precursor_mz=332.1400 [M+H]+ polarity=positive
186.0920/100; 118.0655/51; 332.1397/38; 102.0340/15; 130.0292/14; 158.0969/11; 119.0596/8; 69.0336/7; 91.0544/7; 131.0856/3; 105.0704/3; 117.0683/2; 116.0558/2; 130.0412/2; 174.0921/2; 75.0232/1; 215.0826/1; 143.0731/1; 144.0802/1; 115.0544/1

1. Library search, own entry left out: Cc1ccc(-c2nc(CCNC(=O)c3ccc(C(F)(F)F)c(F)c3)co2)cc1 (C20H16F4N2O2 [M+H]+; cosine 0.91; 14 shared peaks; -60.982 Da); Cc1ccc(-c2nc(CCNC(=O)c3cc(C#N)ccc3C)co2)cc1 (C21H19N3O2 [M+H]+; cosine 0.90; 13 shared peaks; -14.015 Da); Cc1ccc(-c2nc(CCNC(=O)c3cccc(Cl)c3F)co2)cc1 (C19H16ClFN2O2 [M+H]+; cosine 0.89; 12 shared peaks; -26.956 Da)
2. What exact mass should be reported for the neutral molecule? 331.1321
3. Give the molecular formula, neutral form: C20H17N3O2
4. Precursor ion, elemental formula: C20H18N3O2+
5. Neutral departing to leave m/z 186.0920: C8H6N2O
6. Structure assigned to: 3-cyano-N-{2-[2-(4-methylphenyl)-1,3-oxazol-4-yl]ethyl}benzamide
7. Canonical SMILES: Cc1ccc(-c2nc(CCNC(=O)c3cccc(C#N)c3)co2)cc1
8. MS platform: Bruker timsTOF Pro 2
9. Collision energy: stepped 20/40/60 eV
10. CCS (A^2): 184.6
